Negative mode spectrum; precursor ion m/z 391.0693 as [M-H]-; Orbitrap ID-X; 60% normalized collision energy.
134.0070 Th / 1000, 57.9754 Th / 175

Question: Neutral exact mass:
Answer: 392.0766
Question: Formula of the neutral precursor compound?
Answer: C20H16N4OS2
Question: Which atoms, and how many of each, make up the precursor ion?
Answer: C20H15N4OS2-
Question: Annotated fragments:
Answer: 134.0070 C7H4NS-
Question: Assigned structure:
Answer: Cc1ccccc1-n1nc2c(c1NC(=O)c1nc3ccccc3s1)CSC2
